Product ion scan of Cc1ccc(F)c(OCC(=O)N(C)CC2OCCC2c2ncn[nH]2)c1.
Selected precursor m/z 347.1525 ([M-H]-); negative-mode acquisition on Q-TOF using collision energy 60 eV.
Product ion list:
77.040[3]; 94.041[20]; 95.049[2]; 105.035[9]; 107.050[10]
108.057[21]; 120.057[13]; 121.051[2]; 121.065[7]; 125.041[100]
135.068[6]; 151.097[3]; 151.102[4]; 163.099[4]; 181.109[16]
CCS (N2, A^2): 180.1
